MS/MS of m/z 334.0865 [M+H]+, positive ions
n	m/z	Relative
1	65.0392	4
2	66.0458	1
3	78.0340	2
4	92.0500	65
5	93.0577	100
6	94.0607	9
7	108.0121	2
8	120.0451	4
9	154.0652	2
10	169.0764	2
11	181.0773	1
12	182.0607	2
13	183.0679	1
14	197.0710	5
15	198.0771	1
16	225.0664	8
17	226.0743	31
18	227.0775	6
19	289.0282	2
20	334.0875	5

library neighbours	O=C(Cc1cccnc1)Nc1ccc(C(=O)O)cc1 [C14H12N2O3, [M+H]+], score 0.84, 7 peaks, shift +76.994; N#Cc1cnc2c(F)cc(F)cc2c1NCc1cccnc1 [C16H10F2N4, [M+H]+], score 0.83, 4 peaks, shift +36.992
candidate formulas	C9H14F3N3O7 (+2.5 ppm), C15H15N3O4S (+2.7 ppm), C13H12FN7OS (-4.8 ppm), C12H19N3O4S2 (-7.4 ppm); 77 CHNOPSFCl formulas within 10 ppm
formula	C15H15N3O4S
precursor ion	C15H16N3O4S+
smiles	CN(C)S(=O)(=O)c1ccc2c(c1)oc(=O)n2Cc1ccccn1
name	N,N-dimethyl-2-oxo-3-[(pyridin-2-yl)methyl]-2,3-dihydro-1,3-benzoxazole-6-sulfonamide
instrument	Bruker timsTOF Pro 2
collision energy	40 eV
ccs	180.5
